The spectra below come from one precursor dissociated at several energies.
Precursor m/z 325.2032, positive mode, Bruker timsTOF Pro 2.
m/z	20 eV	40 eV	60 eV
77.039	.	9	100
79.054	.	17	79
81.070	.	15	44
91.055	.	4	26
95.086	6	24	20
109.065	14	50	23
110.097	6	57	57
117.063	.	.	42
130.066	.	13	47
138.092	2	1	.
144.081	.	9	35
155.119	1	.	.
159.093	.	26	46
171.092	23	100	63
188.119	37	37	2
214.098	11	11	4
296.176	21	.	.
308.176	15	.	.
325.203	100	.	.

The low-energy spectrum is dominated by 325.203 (C19H25N4O+), the high-energy spectrum by 77.039 (C6H5+).
adduct	[M+H]+
fragments	308.176 C19H22N3O+; 296.176 C18H22N3O+; 214.098 C12H12N3O+; 188.119 C11H14N3+; 171.092 C11H11N2+; 159.093 C10H11N2+; 110.097 C7H12N+; 109.065 C7H9O+
formula	C19H24N4O
smiles	O=C(NCCc1ccnn1-c1ccccc1)C1NCC12CCCC2
